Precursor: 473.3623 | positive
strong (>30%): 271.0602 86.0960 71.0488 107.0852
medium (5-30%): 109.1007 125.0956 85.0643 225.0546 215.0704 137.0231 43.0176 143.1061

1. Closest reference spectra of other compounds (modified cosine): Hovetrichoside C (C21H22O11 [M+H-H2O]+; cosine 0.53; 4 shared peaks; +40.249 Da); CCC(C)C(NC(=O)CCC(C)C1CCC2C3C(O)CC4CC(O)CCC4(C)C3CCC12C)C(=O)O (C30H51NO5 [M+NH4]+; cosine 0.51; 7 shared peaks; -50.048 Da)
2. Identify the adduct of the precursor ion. [M+H-H2O]+
3. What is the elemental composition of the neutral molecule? C30H50O5
4. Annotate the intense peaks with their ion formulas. 125.0956 C8H13O+, 109.1007 C8H13+, 107.0852 C8H11+, 85.0643 C5H9O+, 71.0488 C4H7O+
5. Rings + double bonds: 6
6. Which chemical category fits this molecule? Terpene glycosides
7. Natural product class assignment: Terpenoids / Triterpenoids / Cycloartane triterpenoids
8. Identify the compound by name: Cycloastragenol
9. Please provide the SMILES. CC(C)(O)C1CCC(C)(C2C(O)CC3(C)C4CC(O)C5C(C)(C)C(O)CCC56CC46CCC23C)O1
10. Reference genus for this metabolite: Astragalus
11. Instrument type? Orbitrap ID-X
12. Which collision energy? NCE 60
